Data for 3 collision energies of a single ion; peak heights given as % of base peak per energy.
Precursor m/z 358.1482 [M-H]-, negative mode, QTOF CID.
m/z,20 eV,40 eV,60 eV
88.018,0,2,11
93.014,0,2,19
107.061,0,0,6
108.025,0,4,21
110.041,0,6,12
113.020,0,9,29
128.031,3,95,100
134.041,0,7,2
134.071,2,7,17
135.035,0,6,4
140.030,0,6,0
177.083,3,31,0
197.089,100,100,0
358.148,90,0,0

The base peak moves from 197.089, C10H11F2N2-, at the lowest energy to 128.031, C6H4F2N-, at the highest.
Q: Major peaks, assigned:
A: 197.089 C10H11F2N2-, 177.083 C10H10FN2-, 134.071 C7H8N3-, 128.031 C6H4F2N-, 113.020 C6H3F2-, 110.041 C6H5FN-, 108.025 C6H3FN-, 93.014 C6H2F-
Q: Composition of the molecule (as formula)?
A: C18H19F2N5O
Q: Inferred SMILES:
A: c1(NC(=O)N2CCN(c3cc(F)ccc3F)CC2)cnc(C2CC2)nc1
